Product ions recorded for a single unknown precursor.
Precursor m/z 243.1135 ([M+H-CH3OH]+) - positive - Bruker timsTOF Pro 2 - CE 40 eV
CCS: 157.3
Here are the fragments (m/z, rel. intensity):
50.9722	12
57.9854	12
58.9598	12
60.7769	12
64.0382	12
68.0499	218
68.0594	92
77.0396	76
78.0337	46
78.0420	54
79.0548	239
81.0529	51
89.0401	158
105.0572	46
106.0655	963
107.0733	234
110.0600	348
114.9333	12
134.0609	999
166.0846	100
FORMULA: C15H18N2O3
SMILES: COC(=O)c1ccc(NCc2c(C)noc2C)c(C)c1
